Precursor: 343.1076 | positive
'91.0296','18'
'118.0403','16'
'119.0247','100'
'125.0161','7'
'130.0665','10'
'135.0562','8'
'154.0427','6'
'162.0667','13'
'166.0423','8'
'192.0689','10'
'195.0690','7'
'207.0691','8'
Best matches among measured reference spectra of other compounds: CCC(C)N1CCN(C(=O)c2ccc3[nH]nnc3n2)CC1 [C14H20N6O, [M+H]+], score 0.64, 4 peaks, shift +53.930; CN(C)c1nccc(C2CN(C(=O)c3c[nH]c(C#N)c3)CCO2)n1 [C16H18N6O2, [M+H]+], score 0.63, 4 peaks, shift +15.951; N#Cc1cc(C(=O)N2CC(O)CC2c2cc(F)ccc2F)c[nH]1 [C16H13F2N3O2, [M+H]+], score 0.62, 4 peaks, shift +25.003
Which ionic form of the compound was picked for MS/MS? [M+H]+
Formulas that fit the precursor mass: C16H15ClN6O (+2.2 ppm), C11H20F2N4O2S2 (+2.2 ppm), C12H22O9S (+5.5 ppm), C13H18F4N2O2S (-6.4 ppm); 89 CHNOPSFCl formulas within 10 ppm
What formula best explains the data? C16H15ClN6O
What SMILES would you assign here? O=C(c1ccc2nnnn2c1)N1CCNC(c2ccc(Cl)cc2)C1
Instrument: Bruker timsTOF Pro 2
Which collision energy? 40 eV
Collision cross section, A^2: 188.2
